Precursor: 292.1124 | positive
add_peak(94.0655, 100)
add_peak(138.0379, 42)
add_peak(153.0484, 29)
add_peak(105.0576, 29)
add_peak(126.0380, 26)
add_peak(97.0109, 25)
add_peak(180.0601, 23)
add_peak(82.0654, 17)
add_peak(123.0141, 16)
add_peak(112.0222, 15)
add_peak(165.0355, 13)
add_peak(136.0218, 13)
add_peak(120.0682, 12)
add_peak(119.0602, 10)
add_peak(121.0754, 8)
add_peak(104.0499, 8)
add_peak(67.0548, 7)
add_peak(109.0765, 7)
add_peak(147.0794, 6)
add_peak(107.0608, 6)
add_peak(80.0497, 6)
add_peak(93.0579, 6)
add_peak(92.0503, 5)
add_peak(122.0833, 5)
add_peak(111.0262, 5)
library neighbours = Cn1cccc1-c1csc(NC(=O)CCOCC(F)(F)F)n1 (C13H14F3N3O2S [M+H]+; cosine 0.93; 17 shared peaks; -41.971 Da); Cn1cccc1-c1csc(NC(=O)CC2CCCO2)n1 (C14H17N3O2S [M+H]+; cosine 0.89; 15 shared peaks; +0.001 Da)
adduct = [M+H]+
formula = C14H17N3O2S
smiles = Cn1cccc1-c1csc(NC(=O)C2CCOCC2)n1
instrument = Bruker timsTOF Pro 2
collision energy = 60 eV
ccs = 168.5
